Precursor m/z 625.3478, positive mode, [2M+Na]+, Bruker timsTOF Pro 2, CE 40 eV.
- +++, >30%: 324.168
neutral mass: 301.1790
formula: C17H23N3O2
fragments: 324.168 C17H23N3NaO2+
